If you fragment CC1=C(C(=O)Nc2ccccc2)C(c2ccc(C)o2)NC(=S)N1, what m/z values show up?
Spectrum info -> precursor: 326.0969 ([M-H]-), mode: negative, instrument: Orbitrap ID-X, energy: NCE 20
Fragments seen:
mz        Abund
-------------------
57.0341   43
57.9751   1000
173.0712  328
207.0589  74
233.0382  43
244.0543  63
267.1130  56
268.0543  276
292.1085  140
326.0960  89
